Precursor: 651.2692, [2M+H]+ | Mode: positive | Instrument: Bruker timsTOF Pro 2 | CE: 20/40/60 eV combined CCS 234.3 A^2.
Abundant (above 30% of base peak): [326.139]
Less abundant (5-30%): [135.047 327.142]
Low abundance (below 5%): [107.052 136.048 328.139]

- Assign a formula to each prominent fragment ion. 326.139 C19H20NO4+
- What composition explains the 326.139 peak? C19H20NO4+
- Molecular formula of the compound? C19H19NO4
- How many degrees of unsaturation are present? 11
- Which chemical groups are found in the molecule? ester, amide, methoxy, benzene ring, furan
- SMILES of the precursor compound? COC(=O)C1CCN(C(=O)c2ccoc2C2CC2)c2ccccc21
